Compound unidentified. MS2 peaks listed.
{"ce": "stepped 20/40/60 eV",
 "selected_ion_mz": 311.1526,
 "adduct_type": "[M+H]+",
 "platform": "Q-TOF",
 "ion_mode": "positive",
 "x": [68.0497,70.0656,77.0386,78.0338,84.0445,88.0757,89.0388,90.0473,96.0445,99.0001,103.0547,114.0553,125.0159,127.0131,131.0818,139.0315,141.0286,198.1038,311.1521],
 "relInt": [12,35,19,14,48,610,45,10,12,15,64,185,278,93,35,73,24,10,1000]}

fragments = 125.0159 C7H6Cl+; 114.0553 C5H8NO2+; 89.0388 C7H5+; 88.0757 C4H10NO+; 84.0445 C4H6NO+
formula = C16H23ClN2O2
groups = alcohol, urea, benzene ring, aryl chloride
smiles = CC(C)(CNC(=O)N1CC(CO)C1)Cc1cccc(Cl)c1
